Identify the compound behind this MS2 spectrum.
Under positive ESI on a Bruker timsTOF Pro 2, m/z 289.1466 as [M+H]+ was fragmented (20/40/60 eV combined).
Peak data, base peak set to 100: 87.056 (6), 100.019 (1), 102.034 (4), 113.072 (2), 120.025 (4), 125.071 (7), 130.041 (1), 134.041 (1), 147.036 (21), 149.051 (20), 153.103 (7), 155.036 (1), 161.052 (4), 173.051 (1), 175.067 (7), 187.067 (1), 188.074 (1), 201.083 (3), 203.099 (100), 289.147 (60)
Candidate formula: C15H17FN4O
Any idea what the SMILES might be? N#Cc1ccc(N2CCC(N3CCNC3=O)CC2)c(F)c1
